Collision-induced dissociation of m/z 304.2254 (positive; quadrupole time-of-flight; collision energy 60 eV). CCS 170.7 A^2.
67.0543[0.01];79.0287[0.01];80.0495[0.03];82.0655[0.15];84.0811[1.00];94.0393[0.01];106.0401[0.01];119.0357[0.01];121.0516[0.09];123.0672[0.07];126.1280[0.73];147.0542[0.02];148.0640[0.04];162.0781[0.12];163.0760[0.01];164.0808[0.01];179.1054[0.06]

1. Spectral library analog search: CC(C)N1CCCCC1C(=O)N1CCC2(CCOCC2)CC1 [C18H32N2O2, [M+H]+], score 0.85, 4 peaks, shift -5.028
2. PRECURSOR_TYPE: [M+H]+
3. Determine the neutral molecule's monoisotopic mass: 303.2171
4. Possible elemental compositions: C12H26FN7O (-0.5 ppm), C17H28F3N (+2.4 ppm), C15H25N7 (+3.2 ppm), C16H30FNO3 (-9.4 ppm); 8 CHNOPSFCl formulas within 10 ppm
5. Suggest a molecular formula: C15H25N7
6. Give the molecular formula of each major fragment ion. 126.1280 C8H16N+; 84.0811 C5H10N+; 82.0655 C5H8N+
7. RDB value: 7
8. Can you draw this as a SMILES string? CC(C)N1CCC(N(C)c2nc(N)c3cnn(C)c3n2)CC1
9. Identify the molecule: N1,6-dimethyl-N6-[1-(propan-2-yl)piperidin-4-yl]-1H-pyrazolo[3,4-d]pyrimidine-4,6-diamine
